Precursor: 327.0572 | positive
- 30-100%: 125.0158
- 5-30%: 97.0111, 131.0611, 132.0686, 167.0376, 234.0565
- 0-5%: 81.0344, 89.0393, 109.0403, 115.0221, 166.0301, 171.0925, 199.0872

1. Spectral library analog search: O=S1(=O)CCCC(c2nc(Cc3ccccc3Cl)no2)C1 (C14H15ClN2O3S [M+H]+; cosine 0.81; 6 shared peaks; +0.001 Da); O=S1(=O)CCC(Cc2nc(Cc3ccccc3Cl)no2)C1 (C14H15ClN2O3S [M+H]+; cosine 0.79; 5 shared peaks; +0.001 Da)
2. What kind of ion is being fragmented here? [M+H]+
3. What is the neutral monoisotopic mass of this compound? 326.0492
4. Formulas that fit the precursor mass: C14H15ClN2O3S (+2.2 ppm), C10H19ClF3O2PS (+4.7 ppm), C6H14Cl2F2N6O3 (+8.2 ppm), C14H12ClFN2O4 (+9.1 ppm), C25H7F (-10.0 ppm); 106 CHNOPSFCl formulas within 10 ppm
5. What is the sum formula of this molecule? C14H15ClN2O3S
6. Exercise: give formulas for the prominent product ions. 167.0376 C8H8ClN2+; 166.0301 C11H4NO+; 132.0686 C8H8N2+; 131.0611 C8H7N2+; 125.0158 C7H6Cl+
7. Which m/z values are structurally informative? 125.0158 = chlorobenzyl
8. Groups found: sulfone, benzene ring, aryl chloride
9. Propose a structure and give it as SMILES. O=S1(=O)CCCC1Cc1nc(Cc2ccccc2Cl)no1
10. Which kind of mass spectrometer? Bruker timsTOF Pro 2
11. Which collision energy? 40 eV
12. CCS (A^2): 166.3
